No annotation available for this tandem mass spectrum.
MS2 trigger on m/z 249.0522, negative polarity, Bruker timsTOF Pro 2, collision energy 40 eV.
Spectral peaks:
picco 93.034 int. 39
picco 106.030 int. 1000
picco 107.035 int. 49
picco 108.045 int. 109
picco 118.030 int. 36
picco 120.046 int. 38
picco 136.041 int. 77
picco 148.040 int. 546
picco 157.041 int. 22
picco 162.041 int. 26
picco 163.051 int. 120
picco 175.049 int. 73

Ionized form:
[M-H]-
Which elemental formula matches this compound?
C11H10N2O5
State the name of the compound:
2-[(3-oxo-3,4-dihydro-2H-1,4-benzoxazin-6-yl)formamido]acetic acid
Report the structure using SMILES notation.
c1c(C(=O)NCC(=O)O)ccc2c1NC(=O)CO2
